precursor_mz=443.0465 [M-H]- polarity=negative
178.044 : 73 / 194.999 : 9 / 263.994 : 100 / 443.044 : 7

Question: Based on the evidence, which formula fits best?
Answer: C17H15F3N4O3S2
Question: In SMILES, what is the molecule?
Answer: Cc1nnc2sc(C(=O)NCc3ccc(S(=O)(=O)C(F)(F)F)cc3)c(N)c2c1C
Question: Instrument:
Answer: Orbitrap ID-X
Question: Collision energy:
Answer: NCE 30%
